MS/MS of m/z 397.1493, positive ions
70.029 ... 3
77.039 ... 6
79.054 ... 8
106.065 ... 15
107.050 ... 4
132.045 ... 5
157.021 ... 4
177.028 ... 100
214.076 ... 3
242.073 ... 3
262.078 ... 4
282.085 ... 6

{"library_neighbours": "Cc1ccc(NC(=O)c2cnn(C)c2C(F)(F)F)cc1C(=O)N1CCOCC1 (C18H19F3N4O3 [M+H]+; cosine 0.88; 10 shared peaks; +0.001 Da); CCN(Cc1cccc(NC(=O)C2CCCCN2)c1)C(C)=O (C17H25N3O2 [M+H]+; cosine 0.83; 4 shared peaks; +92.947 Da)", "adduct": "[M+H]+", "formula": "C18H19F3N4O3", "diagnostic_ions": "77.039 = phenyl", "smiles": "Cc1ccc(NC(=O)c2c(C(F)(F)F)n[nH]c2C)cc1C(=O)N1CCOCC1", "instrument": "Bruker timsTOF Pro 2", "collision_energy": "60 eV", "ccs": "192.4"}
